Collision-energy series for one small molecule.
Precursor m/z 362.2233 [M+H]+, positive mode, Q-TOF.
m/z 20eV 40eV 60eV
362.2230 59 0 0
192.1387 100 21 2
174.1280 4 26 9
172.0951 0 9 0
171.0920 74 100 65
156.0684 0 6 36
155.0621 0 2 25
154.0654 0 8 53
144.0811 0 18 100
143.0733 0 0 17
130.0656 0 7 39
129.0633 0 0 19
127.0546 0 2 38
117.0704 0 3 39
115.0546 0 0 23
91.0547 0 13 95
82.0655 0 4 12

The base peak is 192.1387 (C12H18NO+) when the collision energy is low and 144.0811 (C10H10N+) when it is high.
{"formula": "C23H27N3O", "smiles": "Cc1cccc(-c2[nH]ncc2CN2CCCC(CO)(c3ccccc3)C2)c1"}
